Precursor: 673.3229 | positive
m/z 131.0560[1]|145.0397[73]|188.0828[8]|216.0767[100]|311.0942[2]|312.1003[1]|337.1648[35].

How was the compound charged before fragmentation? [2M+H]+. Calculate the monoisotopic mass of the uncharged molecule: 336.1586. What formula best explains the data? C19H20N4O2. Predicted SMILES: CCc1ccccc1NC(=O)CN(C)C(=O)c1ccc2[nH]cnc2c1. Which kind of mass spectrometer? Bruker timsTOF Pro 2. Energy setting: 20/40/60 eV combined. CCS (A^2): 255.2.
